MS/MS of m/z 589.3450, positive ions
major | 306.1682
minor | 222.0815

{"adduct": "[2M+Na]+", "formula": "C15H25NO4", "fragments": "306.1682 C15H25NNaO4+", "rdbe": "4", "instrument": "Bruker timsTOF Pro 2", "collision_energy": "stepped 20/40/60 eV", "ccs": "235.0"}
